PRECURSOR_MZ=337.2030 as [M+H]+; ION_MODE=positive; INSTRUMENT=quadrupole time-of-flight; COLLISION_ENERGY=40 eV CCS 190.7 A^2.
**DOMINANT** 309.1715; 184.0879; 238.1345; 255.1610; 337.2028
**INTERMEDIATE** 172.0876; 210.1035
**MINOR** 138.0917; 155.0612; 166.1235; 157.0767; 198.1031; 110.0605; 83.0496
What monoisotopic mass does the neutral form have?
336.1950
Parent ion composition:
C20H25N4O+
Which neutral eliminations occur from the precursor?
C2H4 (ethylene) to 309.1715
Elemental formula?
C20H24N4O
Which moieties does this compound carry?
amide, aniline nitrogen, benzene ring, piperidine, pyrimidine
Translate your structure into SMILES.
O=C(NC1CCN(c2ccnc(-c3ccccc3)n2)CC1)C1CCC1
Name:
N-[1-(2-phenylpyrimidin-4-yl)piperidin-4-yl]cyclobutanecarboxamide
